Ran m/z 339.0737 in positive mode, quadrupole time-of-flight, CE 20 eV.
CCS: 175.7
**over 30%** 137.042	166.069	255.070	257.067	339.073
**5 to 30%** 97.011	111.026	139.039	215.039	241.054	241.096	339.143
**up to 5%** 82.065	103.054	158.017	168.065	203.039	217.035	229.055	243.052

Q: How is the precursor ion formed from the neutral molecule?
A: [M+H]+
Q: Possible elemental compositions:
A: C16H16ClFN2OS (+2.5 ppm), C13H14N4O5S (-6.1 ppm), C13H20ClFN2OS2 (-7.5 ppm); 110 CHNOPSFCl formulas within 10 ppm
Q: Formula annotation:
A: C16H16ClFN2OS
Q: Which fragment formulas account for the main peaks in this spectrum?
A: 255.070 C12H13ClFN2O+, 241.054 C11H11ClFN2O+, 229.055 C10H11ClFN2O+, 215.039 C9H9ClFN2O+, 137.042 C8H9S+, 111.026 C6H7S+, 97.011 C5H5S+
Q: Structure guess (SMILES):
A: O=C(CN1CCCC1c1cccs1)Nc1ccc(F)cc1Cl
